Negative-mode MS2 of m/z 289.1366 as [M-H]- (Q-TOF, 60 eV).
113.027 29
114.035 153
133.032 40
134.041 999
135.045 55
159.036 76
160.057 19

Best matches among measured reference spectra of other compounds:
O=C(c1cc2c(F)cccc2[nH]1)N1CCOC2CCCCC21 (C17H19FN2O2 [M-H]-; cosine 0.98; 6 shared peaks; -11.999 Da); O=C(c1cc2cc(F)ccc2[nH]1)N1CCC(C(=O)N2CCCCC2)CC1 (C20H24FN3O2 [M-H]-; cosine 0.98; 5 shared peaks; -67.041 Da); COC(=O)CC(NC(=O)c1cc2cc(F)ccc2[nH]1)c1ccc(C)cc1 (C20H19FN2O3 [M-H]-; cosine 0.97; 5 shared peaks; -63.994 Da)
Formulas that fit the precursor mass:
C16H19FN2O2 (+2.8 ppm), C16H22N2OS (-4.9 ppm), C13H23FN2O2S (-8.8 ppm); 20 CHNOPSFCl formulas within 10 ppm
Which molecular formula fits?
C16H19FN2O2
Which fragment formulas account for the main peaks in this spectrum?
159.036 C9H4FN2-, 134.041 C8H5FN-, 133.032 C8H4FN-, 114.035 C8H4N-
Substructures:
amide, benzene ring, indole, aryl fluoride
Top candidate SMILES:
O1CCC(NC(=O)c2c[nH]c3cc(F)ccc23)CC1(C)C
